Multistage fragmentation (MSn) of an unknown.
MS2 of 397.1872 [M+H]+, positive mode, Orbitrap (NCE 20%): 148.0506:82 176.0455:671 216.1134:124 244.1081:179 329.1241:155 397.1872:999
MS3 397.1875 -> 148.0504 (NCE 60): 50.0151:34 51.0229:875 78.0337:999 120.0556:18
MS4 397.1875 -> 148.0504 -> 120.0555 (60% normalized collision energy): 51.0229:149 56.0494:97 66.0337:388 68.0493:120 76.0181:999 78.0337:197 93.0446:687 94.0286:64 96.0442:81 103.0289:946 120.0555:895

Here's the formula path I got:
C21H25N4O4+ -(C14H19NO3)-> C7H6N3O+ -(CO)-> C6H6N3+
formula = C21H24N4O4
smiles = COc1ccc(OC)c(NC(=O)Cn2c(=O)n(C3CCCC3)c3ncccc32)c1
name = 2-{3-CYCLOPENTYL-2-OXO-1H,2H,3H-IMIDAZO[4,5-B]PYRIDIN-1-YL}-N-(2,5-DIMETHOXYPHENYL)ACETAMIDE
